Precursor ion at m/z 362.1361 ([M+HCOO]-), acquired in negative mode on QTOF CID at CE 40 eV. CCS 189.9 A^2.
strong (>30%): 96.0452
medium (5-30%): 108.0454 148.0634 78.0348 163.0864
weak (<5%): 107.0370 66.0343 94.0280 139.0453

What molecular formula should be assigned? C16H19N3O4. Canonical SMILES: COc1ccc(C2OCCC2NC(=O)NCc2ccco2)cn1. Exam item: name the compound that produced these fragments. 1-[(furan-2-yl)methyl]-3-[(2R,3S)-2-(6-methoxypyridin-3-yl)oxolan-3-yl]urea.
